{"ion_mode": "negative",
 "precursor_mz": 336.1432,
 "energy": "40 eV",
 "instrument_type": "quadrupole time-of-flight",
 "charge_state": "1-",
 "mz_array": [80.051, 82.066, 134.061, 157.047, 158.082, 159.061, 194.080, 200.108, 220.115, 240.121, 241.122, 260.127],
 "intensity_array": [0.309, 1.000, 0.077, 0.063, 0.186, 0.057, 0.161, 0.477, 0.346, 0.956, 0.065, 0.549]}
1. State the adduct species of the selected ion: [M-H]-
2. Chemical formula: C15H22F3NO4
3. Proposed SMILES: COCC1(C(=O)O)CCCN1C(=O)C1CCCC(C(F)(F)F)C1
